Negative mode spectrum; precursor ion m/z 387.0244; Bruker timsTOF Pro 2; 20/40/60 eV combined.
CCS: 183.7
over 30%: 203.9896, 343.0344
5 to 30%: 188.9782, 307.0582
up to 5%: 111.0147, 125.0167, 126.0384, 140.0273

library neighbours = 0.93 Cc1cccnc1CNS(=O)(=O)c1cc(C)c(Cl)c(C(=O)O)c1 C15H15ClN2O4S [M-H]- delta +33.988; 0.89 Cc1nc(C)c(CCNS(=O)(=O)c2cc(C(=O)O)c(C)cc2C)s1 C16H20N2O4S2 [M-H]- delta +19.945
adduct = [M-H]-
candidate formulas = C15H17ClN2O4S2 (-0.4 ppm), C10H15Cl2F5N4S (+0.5 ppm), C17H18Cl2O4S (+3.6 ppm), C11H10ClF5N6S (+5.3 ppm), C8H9Cl2F3N10O (+6.9 ppm); 237 CHNOPSFCl formulas within 10 ppm
formula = C15H17ClN2O4S2
fragments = 343.0344 C14H16ClN2O2S2-; 307.0582 C14H15N2O2S2-; 203.9896 C7H7ClNO2S-; 188.9782 C7H6ClO2S-; 126.0384 C6H8NS-
rdbe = 8
name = 2-chloro-5-{[2-(2,4-dimethyl-1,3-thiazol-5-yl)ethyl]sulfamoyl}-3-methylbenzoic acid
smiles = Cc1nc(C)c(CCNS(=O)(=O)c2cc(C)c(Cl)c(C(=O)O)c2)s1
